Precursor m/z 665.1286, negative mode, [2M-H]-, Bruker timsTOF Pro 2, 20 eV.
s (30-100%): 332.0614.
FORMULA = C13H16FNO6S
FRAGMENTS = 332.0614 C13H15FNO6S-
SMILES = COc1ccc(S(=O)(=O)N2CCC(OC)(C(=O)O)C2)c(F)c1
